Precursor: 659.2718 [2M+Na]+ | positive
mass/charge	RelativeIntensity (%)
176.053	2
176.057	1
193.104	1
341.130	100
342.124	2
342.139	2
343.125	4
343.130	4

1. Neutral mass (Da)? 318.1402
2. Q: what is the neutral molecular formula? C17H22N2O2S
3. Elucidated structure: Cc1cc(NC(=O)C(C)Sc2c(C)c(C)cc(C)c2C)on1
4. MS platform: Bruker timsTOF Pro 2
5. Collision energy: 20/40/60 eV combined
6. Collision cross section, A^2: 235.2
